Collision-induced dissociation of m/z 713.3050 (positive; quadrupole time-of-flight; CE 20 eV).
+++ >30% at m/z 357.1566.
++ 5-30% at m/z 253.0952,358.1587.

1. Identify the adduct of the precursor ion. [2M+H]+
2. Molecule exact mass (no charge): 356.1485
3. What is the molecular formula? C18H20N4O4
4. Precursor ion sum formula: C36H41N8O8+
